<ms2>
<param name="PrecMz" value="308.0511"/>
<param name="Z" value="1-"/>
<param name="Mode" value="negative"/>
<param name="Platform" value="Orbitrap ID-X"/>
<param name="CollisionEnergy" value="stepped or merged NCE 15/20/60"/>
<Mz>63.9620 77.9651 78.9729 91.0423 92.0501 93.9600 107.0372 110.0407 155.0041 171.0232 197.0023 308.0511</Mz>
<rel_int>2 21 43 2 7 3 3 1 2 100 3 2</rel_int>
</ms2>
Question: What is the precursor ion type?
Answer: [M-H]-
Question: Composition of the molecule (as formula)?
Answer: C13H12FN3O3S
Question: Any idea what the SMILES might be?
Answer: NS(=O)(=O)c1ccc(NC(=O)Nc2ccc(F)cc2)cc1
